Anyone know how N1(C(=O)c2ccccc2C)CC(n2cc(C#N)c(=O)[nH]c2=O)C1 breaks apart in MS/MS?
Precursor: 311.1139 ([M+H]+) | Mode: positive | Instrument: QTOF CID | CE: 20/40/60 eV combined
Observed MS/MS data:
strong (>30%): 91.0546 119.0499
medium (5-30%): 194.0568 311.1146
weak (<5%): 65.0387
